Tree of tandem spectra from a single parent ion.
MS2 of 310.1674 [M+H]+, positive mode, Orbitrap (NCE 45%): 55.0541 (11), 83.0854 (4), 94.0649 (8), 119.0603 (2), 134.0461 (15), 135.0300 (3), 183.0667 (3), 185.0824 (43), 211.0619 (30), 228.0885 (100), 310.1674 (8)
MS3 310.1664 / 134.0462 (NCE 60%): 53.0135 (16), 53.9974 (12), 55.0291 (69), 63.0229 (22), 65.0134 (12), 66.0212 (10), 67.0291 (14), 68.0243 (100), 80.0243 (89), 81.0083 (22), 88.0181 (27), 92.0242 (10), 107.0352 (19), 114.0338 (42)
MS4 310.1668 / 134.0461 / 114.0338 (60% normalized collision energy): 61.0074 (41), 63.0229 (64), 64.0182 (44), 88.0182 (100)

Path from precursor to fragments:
C17H20N5O+, minus C12H16O gives C5H4N5+
FORMULA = C17H19N5O
SMILES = c1ccc(Oc2nc(NC3CCCCC3)c3[nH]cnc3n2)cc1
